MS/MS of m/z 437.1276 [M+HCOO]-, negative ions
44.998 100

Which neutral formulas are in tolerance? C23H21ClN2O2 (+0.6 ppm), C13H21F5N4O2S (-2.9 ppm), C11H15F3N10O3 (+3.4 ppm), C15H19F3N4O5 (-3.5 ppm), C19H14F2N8 (-4.0 ppm); 78 CHNOPSFCl formulas within 5 ppm
Provide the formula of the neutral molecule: C23H21ClN2O2
Structure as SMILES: O=C(C(c1ccccc1)c1ccccc1)N1CCC(Oc2ccncc2Cl)C1
MS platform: Orbitrap ID-X
CE: 60% (normalized)
